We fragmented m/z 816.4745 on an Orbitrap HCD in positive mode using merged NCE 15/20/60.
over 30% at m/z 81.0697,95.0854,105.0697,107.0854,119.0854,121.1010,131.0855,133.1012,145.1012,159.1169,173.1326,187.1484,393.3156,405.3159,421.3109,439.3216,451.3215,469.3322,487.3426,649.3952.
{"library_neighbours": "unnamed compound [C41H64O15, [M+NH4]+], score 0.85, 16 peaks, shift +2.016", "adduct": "[M+NH4]+", "neutral_mass": "798.4402", "formula": "C41H66O15", "precursor_ion": "C41H70NO15+", "smiles": "C(=O)(OC1OC(CO)C(O)C(O)C1O)C12CCC(C)(CO)CC1C1=CCC3C4(C)CC(O)C(OC5OCC(O)C(O)C5O)C(C)(CO)C4CCC3(C)C1(C)CC2"}
